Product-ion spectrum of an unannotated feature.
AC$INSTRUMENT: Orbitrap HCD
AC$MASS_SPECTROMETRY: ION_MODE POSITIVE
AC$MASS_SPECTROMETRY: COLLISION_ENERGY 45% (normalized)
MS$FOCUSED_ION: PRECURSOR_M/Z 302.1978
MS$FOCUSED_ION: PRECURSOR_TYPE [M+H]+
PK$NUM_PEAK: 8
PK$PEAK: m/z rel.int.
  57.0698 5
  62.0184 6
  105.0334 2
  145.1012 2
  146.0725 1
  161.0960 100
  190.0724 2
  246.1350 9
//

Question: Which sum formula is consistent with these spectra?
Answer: C16H23N5O
Question: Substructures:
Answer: amide, benzene ring
Question: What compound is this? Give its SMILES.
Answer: CCCCn1nnc(NC(=O)c2ccc(C(C)(C)C)cc2)n1
